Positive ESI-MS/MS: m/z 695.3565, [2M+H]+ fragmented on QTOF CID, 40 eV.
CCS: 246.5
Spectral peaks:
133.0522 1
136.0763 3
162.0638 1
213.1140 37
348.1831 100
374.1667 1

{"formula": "C20H21N5O", "precursor_ion": "C40H43N10O2+", "fragments": "348.1831 C20H22N5O+, 213.1140 C12H13N4+", "smiles": "O=C(c1ccccc1)N(C)C1CC2CCC(C1)N2c1cnc(C#N)cn1", "name": "N-[8-(5-cyanopyrazin-2-yl)-8-azabicyclo[3.2.1]octan-3-yl]-N-methylbenzamide"}
